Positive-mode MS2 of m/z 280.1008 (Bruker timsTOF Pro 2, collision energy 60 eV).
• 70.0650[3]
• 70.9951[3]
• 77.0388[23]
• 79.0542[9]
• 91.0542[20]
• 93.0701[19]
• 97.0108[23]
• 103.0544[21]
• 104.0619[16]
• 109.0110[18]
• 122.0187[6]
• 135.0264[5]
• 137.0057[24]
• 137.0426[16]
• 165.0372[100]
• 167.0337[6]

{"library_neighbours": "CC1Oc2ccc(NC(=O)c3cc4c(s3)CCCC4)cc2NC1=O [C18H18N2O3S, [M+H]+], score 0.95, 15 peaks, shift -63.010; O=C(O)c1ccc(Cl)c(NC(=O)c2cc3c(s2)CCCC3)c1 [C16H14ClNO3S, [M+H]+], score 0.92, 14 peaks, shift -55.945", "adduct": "[M+H]+", "neutral_mass": "279.0929", "formula": "C14H17NO3S", "fragments": "165.0372 C9H9OS+; 137.0426 C8H9S+; 137.0057 C7H5OS+; 135.0264 C8H7S+; 122.0187 C7H6S+; 109.0110 C6H5S+; 97.0108 C5H5S+", "diagnostic_ions": "70.0650 = pyrrolinium (proline/pyrrolidine immonium)", "rdbe": "7", "groups": "carboxylic acid; amide; pyrrolidine; thiophene", "smiles": "O=C(O)C1CCN(C(=O)c2cc3c(s2)CCCC3)C1"}
